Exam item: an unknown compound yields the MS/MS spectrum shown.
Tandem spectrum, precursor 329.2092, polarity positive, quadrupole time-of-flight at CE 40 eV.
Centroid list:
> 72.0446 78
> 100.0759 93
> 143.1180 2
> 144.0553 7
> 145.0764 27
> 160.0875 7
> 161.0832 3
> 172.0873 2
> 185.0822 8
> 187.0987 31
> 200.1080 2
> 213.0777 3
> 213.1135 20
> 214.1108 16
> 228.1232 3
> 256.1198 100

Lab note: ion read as [M+H]+, so M = 329.2092 - 1.0073 = 328.2019 Da.
How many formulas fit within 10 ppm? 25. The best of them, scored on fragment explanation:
C9H26ClFN10 +1.5 ppm, 73%
C17H24N6O +2.3 ppm, 100%
C9H28N8O3S +4.3 ppm, 87%
C16H28N2O5 +6.4 ppm, 86%
C14H30F2N2O2S +7.1 ppm, 84%
C17H24N6O accounts for the largest share of fragment intensity and is selected (+2.3 ppm, RDBE 9).
The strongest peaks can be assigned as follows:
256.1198 C13H14N5O+, loss of diethylamine (C4H11N)
213.1135 C12H13N4+, loss of C5H12N2O
187.0987 C10H11N4+, loss of C7H14N2O
100.0759 C5H10NO+, loss of C12H15N5
72.0446 C3H6NO+, loss of C14H19N5
The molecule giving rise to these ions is CCN(CC)C(=O)N1CCN(c2nc(N)c3ccccc3n2)CC1 (C17H24N6O).
